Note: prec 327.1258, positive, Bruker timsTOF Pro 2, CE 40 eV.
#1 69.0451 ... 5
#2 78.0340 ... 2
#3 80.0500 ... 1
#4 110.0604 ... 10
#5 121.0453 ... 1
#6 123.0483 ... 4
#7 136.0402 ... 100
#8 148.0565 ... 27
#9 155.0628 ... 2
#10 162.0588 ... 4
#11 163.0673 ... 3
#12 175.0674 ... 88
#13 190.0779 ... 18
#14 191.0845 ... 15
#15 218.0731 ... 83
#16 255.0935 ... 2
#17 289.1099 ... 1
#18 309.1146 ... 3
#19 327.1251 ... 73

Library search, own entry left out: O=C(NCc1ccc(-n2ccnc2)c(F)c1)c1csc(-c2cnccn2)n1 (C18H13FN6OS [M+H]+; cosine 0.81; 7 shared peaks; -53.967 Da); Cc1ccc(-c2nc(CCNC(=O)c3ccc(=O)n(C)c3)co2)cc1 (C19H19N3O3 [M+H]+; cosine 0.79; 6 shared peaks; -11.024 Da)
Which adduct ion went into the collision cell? [M+H]+
Possible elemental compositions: C18H19N2O2P (+0.3 ppm), C9H17ClF2N8O (+1.0 ppm), C17H15FN4O2 (+1.9 ppm), C17H18N4OS (-4.9 ppm), C14H25ClFO3P (-8.8 ppm); 55 CHNOPSFCl formulas within 10 ppm
Formula: C17H15FN4O2
Ion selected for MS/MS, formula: C17H16FN4O2+
Can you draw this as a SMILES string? Cn1cccc(C(=O)NCc2ccc(-n3ccnc3)c(F)c2)c1=O
